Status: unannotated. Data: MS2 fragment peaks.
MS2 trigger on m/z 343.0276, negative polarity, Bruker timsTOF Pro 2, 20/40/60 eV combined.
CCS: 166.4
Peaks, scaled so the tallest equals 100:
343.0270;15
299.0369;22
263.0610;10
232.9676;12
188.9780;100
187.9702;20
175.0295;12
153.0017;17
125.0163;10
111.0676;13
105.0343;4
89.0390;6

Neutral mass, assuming [M-H]-: 343.0276 + 1.0073 = 344.0349 Da.
formula_candidates=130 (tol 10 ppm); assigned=C12H13ClN4O4S; error=+0.8 ppm; rdbe=8
Fragments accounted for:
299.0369 C11H12ClN4O2S-, loss of carbon dioxide (CO2)
263.0610 C11H11N4O2S-, loss of CHClO2
232.9676 C8H6ClO4S-, loss of C4H6N4
188.9780 C7H6ClO2S-, loss of C5H6N4O2
175.0295 C4H7N4O2S-, loss of C8H5ClO2
153.0017 C7H5O2S-, loss of C5H7ClN4O2
125.0163 C7H6Cl-, loss of C5H6N4O4S
111.0676 C4H7N4-, loss of C8H5ClO4S
89.0390 C7H5-, loss of C5H7ClN4O4S
These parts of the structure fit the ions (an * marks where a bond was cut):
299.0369 *c1cc(S(=O)(=O)Nc2nnn(C)c2C)cc(Cl)c1C
263.0610 *c1cc(S(=O)(=O)Nc2nnn(C)c2C)cc(*)c1C
232.9676 *S(=O)(=O)c1cc(Cl)c(C)c(C(=O)O)c1
188.9780 *c1cc(S(*)(=O)=O)cc(Cl)c1C
Taken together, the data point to 3-chloro-5-[(1,5-dimethyl-1H-1,2,3-triazol-4-yl)sulfamoyl]-2-methylbenzoic acid (C12H13ClN4O4S; Cc1c(Cl)cc(S(=O)(=O)Nc2nnn(C)c2C)cc1C(=O)O).
Remember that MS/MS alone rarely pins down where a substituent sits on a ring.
